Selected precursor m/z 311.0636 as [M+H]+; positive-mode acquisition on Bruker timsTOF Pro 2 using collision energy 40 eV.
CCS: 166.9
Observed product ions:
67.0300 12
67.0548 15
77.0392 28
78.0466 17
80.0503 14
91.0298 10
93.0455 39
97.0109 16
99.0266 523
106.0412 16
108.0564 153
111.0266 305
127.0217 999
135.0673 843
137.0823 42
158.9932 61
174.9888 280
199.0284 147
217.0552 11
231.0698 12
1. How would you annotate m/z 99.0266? C5H7S+
2. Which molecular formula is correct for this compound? C12H14N4O2S2
3. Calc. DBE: 8
4. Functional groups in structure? nitrile, sulfonamide, thiophene, pyrazole
5. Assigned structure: Cc1cc(S(=O)(=O)Nc2c(C#N)c(C)nn2C)sc1C
